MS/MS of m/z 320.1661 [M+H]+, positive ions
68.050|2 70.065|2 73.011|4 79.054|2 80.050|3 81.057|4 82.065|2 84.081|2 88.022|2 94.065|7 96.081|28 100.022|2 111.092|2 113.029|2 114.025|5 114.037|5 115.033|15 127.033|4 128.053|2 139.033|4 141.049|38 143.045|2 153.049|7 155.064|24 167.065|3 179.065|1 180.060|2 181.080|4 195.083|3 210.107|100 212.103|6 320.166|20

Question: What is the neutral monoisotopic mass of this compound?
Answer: 319.1579
Question: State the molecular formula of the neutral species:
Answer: C14H21N7S
Question: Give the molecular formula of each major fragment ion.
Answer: 210.107 C10H16N3S+; 155.064 C7H11N2S+; 153.049 C7H9N2S+; 141.049 C6H9N2S+; 115.033 C4H7N2S+; 114.025 C4H6N2S+; 96.081 C6H10N+; 94.065 C6H8N+
Question: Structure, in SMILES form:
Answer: CC1CN(Cc2nnnn2C2CC2)CCN1c1nc(C)cs1
Question: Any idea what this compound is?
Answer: 4-[(1-cyclopropyl-1H-1,2,3,4-tetrazol-5-yl)methyl]-2-methyl-1-(4-methyl-1,3-thiazol-2-yl)piperazine
Question: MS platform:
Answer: Bruker timsTOF Pro 2
Question: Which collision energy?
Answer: stepped 20/40/60 eV
Question: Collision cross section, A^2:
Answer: 171.6
